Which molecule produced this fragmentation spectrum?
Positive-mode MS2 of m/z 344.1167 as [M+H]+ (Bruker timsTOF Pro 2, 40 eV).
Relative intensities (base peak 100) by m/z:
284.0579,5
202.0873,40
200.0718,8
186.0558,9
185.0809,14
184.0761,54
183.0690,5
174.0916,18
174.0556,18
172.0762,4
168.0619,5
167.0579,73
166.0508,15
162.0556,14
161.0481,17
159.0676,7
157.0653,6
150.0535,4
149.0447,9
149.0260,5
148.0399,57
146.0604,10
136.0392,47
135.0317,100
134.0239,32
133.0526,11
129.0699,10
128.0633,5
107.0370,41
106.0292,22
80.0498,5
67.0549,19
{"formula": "C15H21NO6S", "smiles": "c1cc(O)c(NS(=O)(=O)CC(OCC)C2CC2)c(C(=O)OC)c1"}
